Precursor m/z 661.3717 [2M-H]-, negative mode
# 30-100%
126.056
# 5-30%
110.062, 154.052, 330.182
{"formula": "C18H25N3O3", "precursor_ion": "C36H49N6O6-", "fragments": "330.182 C18H24N3O3-, 154.052 C7H8NO3-, 126.056 C6H8NO2-, 110.062 C6H8NO-", "smiles": "Cc1cccc(N2CCN(C(=O)CN3CCCC3C(=O)O)CC2)c1", "instrument": "Bruker timsTOF Pro 2", "collision_energy": "60 eV", "ccs": "253.3"}
